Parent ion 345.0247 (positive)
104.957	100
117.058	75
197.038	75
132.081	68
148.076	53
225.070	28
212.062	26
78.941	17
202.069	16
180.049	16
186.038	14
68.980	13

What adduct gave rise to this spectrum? [M+H]+. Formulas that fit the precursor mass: C12H13ClN4O2S2 (+1.7 ppm), C16H10FN2O2PS (-3.0 ppm), C10H9N4O8P (+4.7 ppm); 138 CHNOPSFCl formulas within 10 ppm. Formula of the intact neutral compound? C12H13ClN4O2S2. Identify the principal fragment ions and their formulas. 225.070 C10H13N2O2S+; 197.038 C8H9N2O2S+; 132.081 C9H10N+. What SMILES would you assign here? CC1Cc2cc(S(N)(=O)=O)ccc2N1Cc1nnsc1Cl. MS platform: Bruker timsTOF Pro 2. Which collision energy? 40 eV. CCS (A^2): 178.6.
